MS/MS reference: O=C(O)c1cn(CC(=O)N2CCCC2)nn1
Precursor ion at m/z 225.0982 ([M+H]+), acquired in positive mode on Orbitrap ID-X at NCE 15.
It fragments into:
intense [30-100%]: 112.076 [C6H10NO+] 179.082 225.098 [C9H13N4O3+]
moderate [5-30%]: 70.065 [C4H8N+] 84.081 [C5H10N+] 151.087
